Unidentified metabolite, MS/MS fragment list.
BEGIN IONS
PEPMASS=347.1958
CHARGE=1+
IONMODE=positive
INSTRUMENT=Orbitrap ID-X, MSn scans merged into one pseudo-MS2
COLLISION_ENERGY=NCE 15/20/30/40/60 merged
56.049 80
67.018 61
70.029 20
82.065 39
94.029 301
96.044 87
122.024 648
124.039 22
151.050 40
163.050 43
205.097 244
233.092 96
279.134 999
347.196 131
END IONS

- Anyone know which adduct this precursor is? [M+H]+
- Which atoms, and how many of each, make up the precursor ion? C19H27N2O4+
- Assign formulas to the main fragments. 279.134 C14H19N2O4+, 233.092 C12H13N2O3+, 205.097 C11H13N2O2+, 122.024 C6H4NO2+, 94.029 C5H4NO+
- What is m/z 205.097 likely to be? C11H13N2O2+
- MolecularFormula: C19H26N2O4
- Compute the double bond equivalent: 8
- Groups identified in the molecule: ester, amide, pyridine, piperidine
- Resolved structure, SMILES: CCOC(=O)C1CCN(C(=O)c2ccnc(OC3CCCC3)c2)CC1
